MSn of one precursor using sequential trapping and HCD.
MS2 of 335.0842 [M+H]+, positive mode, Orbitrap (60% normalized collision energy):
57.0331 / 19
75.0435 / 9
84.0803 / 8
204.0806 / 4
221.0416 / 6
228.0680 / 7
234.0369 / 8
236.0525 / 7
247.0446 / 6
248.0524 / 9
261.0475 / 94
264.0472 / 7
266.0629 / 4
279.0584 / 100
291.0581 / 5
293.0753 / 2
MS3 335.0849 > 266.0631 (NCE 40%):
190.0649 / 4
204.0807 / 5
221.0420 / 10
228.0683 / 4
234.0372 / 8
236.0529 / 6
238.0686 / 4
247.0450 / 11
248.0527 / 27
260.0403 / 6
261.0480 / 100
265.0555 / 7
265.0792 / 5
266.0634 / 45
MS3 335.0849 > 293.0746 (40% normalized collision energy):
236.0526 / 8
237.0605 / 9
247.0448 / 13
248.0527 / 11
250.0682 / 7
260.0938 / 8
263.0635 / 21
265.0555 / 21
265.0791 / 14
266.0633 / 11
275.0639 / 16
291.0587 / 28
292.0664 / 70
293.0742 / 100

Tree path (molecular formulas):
C19H15N2O2S+ -(C3H3NO)-> C16H12NOS+
C19H15N2O2S+ -(C2H2O)-> C17H13N2OS+
- Empirical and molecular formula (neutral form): C19H14N2O2S
- Candidate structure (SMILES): CC(=O)COc1nc(-c2ccccc2)cc(-c2cccs2)c1C#N
